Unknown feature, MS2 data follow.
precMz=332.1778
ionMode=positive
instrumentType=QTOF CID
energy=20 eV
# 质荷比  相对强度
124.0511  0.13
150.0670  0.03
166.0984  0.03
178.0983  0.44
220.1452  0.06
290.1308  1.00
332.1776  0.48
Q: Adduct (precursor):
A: [M+H]+
Q: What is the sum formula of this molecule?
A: C18H22FN3O2
Q: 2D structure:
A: CC(C)Oc1nccnc1N1CCC(Oc2ccc(F)cc2)CC1
